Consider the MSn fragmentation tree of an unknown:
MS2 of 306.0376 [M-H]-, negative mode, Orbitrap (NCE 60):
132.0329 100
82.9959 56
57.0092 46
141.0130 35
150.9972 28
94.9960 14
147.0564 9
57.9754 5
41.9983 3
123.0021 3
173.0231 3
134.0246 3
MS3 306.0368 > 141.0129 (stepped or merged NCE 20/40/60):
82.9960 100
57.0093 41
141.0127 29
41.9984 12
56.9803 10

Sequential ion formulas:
C13H12N3O2S2- -(C8H7NOS)-> C5H5N2OS-
Candidate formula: C13H13N3O2S2
Annotated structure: c1ccsc1C(=O)NNC(=S)Nc1ccc(OC)cc1
Can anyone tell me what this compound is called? 1-(4-methoxyphenyl)-3-(thiophene-2-carbonylamino)thiourea
